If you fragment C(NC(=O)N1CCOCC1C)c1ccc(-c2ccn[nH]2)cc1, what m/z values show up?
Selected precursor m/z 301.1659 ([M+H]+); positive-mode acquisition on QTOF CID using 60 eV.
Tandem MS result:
short, <5%: 70.0291 [C3H4NO+] / 91.0549 [C7H7+] / 102.0468 / 117.0583 [C8H7N+] / 118.0652 [C8H8N+] / 126.0464 / 145.0767 [C9H9N2+] / 155.0627 [C10H7N2+] | medium, 5-30%: 77.0392 [C6H5+] / 103.0545 | tall, >30%: 127.0548 / 128.0628 / 157.0767 [C10H9N2+]
